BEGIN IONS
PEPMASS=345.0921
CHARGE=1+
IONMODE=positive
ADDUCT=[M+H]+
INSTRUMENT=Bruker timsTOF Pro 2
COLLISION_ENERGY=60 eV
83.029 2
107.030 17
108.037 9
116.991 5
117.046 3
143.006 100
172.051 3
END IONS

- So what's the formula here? C17H14ClFN4O
- Best-matching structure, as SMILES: CN(Cc1c(F)cccc1Cl)C(=O)c1cnn(-c2ccccc2)n1
